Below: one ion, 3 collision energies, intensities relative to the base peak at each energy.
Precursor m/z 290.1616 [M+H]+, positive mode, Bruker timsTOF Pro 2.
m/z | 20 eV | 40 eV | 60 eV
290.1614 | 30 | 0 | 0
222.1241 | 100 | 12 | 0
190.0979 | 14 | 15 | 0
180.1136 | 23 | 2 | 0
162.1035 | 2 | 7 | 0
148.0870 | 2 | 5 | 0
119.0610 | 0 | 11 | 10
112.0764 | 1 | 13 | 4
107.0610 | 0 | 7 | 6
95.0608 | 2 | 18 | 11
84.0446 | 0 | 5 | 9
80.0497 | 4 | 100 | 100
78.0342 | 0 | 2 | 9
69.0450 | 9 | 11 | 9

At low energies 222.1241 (C11H16N3O2+) dominates the spectrum; 80.0497 (C5H6N+) does so at high energies.
Q: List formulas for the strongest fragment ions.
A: 222.1241 C11H16N3O2+; 190.0979 C10H12N3O+; 180.1136 C9H14N3O+; 119.0610 C7H7N2+; 112.0764 C6H10NO+; 95.0608 C5H7N2+; 80.0497 C5H6N+; 69.0450 C3H5N2+
Q: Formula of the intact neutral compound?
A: C14H19N5O2
Q: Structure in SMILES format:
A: COC1CC(c2ncc[nH]2)N(Cc2nc(C3CC3)no2)C1
Q: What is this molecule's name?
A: 3-cyclopropyl-5-{[(2S,4R)-2-(1H-imidazol-2-yl)-4-methoxypyrrolidin-1-yl]methyl}-1,2,4-oxadiazole
